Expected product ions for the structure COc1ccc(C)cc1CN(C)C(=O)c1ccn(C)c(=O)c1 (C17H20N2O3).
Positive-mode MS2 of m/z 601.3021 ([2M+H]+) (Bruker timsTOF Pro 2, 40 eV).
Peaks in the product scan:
105.0704 3 C8H9+
135.0810 53 C9H11O+
179.0825 5 C9H11N2O2+
301.1551 100 C17H21N2O3+
